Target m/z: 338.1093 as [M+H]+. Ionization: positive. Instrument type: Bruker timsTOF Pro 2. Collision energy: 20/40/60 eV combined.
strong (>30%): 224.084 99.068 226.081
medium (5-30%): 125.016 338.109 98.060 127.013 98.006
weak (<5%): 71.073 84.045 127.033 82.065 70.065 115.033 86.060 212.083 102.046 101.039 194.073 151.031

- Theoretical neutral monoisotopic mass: 337.1016
- Annotate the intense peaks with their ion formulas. 224.084 C12H15ClNO+, 125.016 C7H6Cl+, 99.068 C5H9NO+, 98.060 C5H8NO+, 98.006 C4H4NS+
- Peak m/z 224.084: C12H15ClNO+
- What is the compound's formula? C16H20ClN3OS
- What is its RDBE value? 8
- Detected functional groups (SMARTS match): secondary amine, tertiary amine, benzene ring, morpholine, thiazole, aryl chloride
- Best-matching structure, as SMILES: C1COC(C(NCc2cscn2)c2ccc(Cl)cc2)CN1C
